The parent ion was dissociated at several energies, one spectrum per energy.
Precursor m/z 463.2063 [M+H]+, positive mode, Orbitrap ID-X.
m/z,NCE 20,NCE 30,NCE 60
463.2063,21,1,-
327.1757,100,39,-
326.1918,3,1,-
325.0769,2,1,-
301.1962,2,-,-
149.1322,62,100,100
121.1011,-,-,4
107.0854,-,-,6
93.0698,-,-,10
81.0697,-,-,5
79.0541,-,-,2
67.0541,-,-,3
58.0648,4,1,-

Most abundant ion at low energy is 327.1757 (C21H24FO2+); at high energy it is 149.1322 (C11H17+).
1. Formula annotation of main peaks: 327.1757 C21H24FO2+, 149.1322 C11H17+, 93.0698 C7H9+
2. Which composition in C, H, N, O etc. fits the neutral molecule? C24H31FN2O4S
3. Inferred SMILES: O=C(NS(=O)(=O)N1CCC1)c1cc(C2CC2)c(OCC23CC4CC(CC(C4)C2)C3)cc1F
